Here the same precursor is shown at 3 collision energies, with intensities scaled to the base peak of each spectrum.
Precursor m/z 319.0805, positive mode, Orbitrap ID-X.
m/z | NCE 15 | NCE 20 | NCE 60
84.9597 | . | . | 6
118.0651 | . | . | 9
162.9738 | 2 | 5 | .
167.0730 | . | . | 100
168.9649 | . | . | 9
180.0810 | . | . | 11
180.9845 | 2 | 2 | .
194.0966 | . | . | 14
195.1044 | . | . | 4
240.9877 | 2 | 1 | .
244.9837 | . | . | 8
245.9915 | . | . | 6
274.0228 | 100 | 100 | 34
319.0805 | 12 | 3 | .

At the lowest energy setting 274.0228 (C14H13BrN+) is the base peak; at the highest, 167.0730 (C12H9N+) is.
Q: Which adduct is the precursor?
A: [M+H]+
Q: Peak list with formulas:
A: 274.0228 C14H13BrN+; 194.0966 C14H12N+; 180.0810 C13H10N+; 167.0730 C12H9N+
Q: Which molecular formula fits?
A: C16H19BrN2
Q: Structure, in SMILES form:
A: CN(C)CCC(c1ccc(Br)cc1)c1ccccn1
Q: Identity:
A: Brompheniramine
